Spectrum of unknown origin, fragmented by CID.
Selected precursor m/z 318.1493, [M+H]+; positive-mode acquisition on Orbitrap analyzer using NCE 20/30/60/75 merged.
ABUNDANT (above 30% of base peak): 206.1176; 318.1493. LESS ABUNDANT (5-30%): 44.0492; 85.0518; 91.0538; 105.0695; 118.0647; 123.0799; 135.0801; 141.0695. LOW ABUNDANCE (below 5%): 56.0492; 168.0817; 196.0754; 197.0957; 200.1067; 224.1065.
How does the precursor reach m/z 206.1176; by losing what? C6H5FO. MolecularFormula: C18H20FNO3. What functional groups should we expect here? amide; benzene ring; aryl fluoride. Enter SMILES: Cc1cc(C)cc(OCC(=O)NCCOc2ccc(F)cc2)c1.
